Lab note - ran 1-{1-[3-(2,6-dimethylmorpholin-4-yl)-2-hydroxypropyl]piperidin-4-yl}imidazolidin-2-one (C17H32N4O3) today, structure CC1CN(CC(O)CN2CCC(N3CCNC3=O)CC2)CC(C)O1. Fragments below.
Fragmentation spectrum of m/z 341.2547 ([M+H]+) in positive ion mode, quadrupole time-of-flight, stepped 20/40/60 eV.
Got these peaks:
strong (>30%): 128.107 [C7H14NO+] 172.134 [C9H18NO2+] 226.155 [C11H20N3O2+] 341.256 [C17H33N4O3+]
medium (5-30%): 96.081 [C6H10N+] 125.071 [C6H9N2O+] 139.087 [C7H11N2O+] 153.103 [C8H13N2O+]
CCS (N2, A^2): 181.0
